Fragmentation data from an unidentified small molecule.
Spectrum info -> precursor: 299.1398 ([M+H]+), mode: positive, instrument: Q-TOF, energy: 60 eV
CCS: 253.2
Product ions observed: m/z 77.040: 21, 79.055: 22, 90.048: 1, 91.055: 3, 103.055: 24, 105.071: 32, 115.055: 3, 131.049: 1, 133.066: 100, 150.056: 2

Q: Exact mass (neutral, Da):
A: 298.1317
Q: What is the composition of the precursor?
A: C17H19N2O3+
Q: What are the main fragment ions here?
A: 133.066 C9H9O+, 115.055 C9H7+, 105.071 C8H9+, 103.055 C8H7+, 91.055 C7H7+, 79.055 C6H7+, 77.040 C6H5+
Q: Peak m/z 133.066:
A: C9H9O+
Q: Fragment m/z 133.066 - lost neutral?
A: C8H10N2O2
Q: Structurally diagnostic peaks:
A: 91.055 = benzyl/tropylium; 77.040 = phenyl
Q: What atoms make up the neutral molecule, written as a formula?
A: C17H18N2O3
Q: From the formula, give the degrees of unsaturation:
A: 10
Q: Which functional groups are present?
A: amide; benzene ring; pyridine
Q: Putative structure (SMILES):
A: Cc1cc(=O)c(C(=O)NCc2ccc3c(c2)CCO3)cn1C
Q: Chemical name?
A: N-[(2,3-dihydro-1-benzofuran-5-yl)methyl]-1,6-dimethyl-4-oxo-1,4-dihydropyridine-3-carboxamide
